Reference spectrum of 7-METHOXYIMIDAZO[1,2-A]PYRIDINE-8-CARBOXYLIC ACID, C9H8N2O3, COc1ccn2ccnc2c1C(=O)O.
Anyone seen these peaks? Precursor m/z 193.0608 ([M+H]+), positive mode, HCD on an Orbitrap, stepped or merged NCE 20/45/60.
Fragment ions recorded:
90.0336 4
119.0603 6
132.0317 9
134.0474 25
147.0552 8
150.0423 6
160.0267 6
193.0608 100
